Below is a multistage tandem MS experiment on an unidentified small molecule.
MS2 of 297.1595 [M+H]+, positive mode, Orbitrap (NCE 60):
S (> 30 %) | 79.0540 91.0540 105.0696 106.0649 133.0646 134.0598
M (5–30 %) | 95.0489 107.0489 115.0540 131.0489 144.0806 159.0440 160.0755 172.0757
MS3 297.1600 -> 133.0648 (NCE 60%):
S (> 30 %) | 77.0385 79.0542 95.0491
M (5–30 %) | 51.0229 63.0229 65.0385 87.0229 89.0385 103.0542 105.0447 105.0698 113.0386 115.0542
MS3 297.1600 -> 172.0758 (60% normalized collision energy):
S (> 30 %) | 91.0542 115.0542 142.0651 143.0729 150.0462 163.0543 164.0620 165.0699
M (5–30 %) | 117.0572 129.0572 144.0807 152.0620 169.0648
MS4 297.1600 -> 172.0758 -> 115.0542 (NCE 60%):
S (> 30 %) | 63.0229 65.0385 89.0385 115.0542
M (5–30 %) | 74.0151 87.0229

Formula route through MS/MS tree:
C18H21N2O2+ -(C9H12N2O)-> C9H9O+
C18H21N2O2+ -(C7H11NO)-> C11H10NO+ -(C2H3NO)-> C9H7+
Molecular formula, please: C18H20N2O2. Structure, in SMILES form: c1ccc(NC(=O)C2COc3ccccc3C2)cc1CNC.
